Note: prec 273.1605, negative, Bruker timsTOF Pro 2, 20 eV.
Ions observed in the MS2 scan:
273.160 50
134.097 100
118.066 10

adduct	[M-H]-
formula	C16H22N2O2
smiles	CC(C)C(C(=O)NC1CC2CCC1O2)c1cccnc1
name	3-methyl-N-{7-oxabicyclo[2.2.1]heptan-2-yl}-2-(pyridin-3-yl)butanamide
